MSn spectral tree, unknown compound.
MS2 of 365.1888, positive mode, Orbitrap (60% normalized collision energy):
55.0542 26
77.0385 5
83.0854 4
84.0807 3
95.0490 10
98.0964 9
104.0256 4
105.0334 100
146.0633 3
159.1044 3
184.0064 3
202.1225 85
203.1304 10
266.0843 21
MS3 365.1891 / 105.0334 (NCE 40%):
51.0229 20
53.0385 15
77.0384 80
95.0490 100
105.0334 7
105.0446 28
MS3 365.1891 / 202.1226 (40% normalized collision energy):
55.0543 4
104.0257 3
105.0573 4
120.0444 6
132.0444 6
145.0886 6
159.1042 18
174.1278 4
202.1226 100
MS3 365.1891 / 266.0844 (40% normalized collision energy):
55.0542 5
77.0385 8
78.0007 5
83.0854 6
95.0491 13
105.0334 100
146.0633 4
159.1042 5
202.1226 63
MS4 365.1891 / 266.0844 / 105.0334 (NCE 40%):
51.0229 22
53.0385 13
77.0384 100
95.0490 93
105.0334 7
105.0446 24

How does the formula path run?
C19H29N2O3S+, minus C12H24N2O2S gives C7H5O+
C19H29N2O3S+, minus C6H13NO2S gives C13H16NO+
C19H29N2O3S+, minus C6H13N gives C13H16NO3S+, minus C6H11NO2S gives C7H5O+
What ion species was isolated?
[M+H]+
Deduce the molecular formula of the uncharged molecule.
C19H28N2O3S
Elucidated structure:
CC1CCCCN1C(=O)c1ccc(S(=O)(=O)N2CCCCC2C)cc1
